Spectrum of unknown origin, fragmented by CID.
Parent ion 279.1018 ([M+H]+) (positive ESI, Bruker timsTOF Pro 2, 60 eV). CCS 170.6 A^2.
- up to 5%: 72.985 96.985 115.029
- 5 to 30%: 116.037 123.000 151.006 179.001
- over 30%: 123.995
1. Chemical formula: C13H15ClN4O
2. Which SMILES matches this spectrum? CN1CCN(C(=O)c2n[nH]c3ccc(Cl)cc23)CC1
